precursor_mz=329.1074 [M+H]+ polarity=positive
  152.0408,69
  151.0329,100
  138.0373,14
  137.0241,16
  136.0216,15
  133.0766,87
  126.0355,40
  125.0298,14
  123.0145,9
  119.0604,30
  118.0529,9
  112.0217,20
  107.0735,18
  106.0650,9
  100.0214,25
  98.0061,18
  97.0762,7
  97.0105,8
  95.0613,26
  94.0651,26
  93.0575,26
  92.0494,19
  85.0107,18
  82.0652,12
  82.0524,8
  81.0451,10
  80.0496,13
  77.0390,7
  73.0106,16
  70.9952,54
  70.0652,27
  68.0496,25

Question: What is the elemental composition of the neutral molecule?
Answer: C16H16N4O2S
Question: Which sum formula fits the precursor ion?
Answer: C16H17N4O2S+
Question: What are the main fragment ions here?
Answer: 152.0408 C7H8N2S+; 151.0329 C7H7N2S+; 133.0766 C8H9N2+; 119.0604 C7H7N2+; 70.0652 C4H8N+
Question: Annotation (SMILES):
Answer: CN(c1nc(Cn2c(-c3ccccc3)noc2=O)cs1)C1CC1
Question: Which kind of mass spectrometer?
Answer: Bruker timsTOF Pro 2
Question: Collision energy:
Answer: 60 eV
Question: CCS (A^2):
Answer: 174.2
